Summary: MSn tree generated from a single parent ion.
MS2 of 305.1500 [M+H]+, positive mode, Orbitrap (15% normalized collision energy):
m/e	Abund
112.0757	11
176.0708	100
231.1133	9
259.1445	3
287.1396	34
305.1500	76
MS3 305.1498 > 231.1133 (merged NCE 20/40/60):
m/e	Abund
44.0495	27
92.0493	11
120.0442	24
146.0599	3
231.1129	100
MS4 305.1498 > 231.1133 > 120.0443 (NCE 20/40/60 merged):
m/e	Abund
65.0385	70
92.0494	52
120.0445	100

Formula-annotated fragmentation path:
C16H21N2O4+ -(C3H6O2)-> C13H15N2O2+ -(C6H9NO)-> C7H6NO+
1. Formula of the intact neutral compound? C16H20N2O4
2. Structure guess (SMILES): N(C(=O)CC)c1cccc(C(=O)N2CCCC(C(=O)O)C2)c1
